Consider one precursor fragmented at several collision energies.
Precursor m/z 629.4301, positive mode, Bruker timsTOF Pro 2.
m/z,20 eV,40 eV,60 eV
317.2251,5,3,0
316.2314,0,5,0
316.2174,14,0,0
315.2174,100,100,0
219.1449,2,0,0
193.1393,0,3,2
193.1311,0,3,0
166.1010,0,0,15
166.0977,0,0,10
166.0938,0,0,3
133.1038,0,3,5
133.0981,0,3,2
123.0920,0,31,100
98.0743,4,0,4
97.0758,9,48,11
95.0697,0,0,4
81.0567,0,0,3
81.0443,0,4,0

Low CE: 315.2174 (C18H27N4O+) most intense. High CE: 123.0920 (C7H11N2+) most intense.
ADDUCT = [2M+H]+
FRAGMENTS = 315.2174 C18H27N4O+; 166.0977 C8H12N3O+; 123.0920 C7H11N2+; 97.0758 C5H9N2+
FORMULA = C18H26N4O
SMILES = Cc1cc(C)cc(C(C)NC(=O)NC(C)c2cn(C)nc2C)c1
